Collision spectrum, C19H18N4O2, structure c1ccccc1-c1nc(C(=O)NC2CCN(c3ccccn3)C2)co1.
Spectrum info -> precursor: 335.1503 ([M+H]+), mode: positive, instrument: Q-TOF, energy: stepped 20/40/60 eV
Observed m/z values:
ions <- data.frame(mz = c(78.034, 107.061, 116.050, 119.061, 132.068, 147.092, 172.040, 335.151),
  intensity = c(14, 16, 17, 7, 11, 34, 14, 100))
